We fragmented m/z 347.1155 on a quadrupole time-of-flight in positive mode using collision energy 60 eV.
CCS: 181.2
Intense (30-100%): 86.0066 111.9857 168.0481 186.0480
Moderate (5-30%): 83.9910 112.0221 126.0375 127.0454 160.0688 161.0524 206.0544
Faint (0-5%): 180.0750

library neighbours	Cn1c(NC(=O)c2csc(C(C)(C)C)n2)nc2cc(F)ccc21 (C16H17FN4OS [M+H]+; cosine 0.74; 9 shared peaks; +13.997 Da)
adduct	[M+H]+
neutral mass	346.1075
candidate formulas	C15H23Cl2F3O (+1.2 ppm), C14H17F3N4OS (+2.0 ppm), C16H16ClFN6 (-7.7 ppm), C13H19FN4O4S (-8.3 ppm); 89 CHNOPSFCl formulas within 10 ppm
formula	C14H17F3N4OS
smiles	Cc1c(C(F)(F)F)nn(C)c1NC(=O)c1csc(C(C)(C)C)n1
name	2-tert-butyl-N-[1,4-dimethyl-3-(trifluoromethyl)-1H-pyrazol-5-yl]-1,3-thiazole-4-carboxamide
